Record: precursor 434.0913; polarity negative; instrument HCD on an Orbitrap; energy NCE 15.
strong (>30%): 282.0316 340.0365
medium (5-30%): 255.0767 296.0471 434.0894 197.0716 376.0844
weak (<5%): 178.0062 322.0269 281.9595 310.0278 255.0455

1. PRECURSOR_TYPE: [M-H]-
2. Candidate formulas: C23H18ClN3O4 (0.0 ppm), C14H19F6N5S2 (-0.1 ppm), C15H25Cl2F6NS (-0.7 ppm); 129 CHNOPSFCl formulas within 5 ppm
3. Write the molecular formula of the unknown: C23H18ClN3O4
4. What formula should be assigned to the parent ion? C23H17ClN3O4-
5. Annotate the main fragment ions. 376.0844 C21H15ClN3O2-; 255.0767 C14H11N2O3-; 197.0716 C12H9N2O-; 178.0062 C9H5ClNO-
6. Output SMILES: O=C(O)COc1ccccc1C(Nc1ccccn1)c1cc(Cl)c2cccnc2c1O
7. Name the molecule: Mcl1-IN-1
